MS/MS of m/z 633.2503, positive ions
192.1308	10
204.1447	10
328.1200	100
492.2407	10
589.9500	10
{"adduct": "[2M+Na]+", "neutral_mass": "305.1310", "formula": "C14H19N5OS", "fragments": "328.1200 C14H19N5NaOS+", "instrument": "Bruker timsTOF Pro 2", "collision_energy": "20 eV", "ccs": "266.5"}
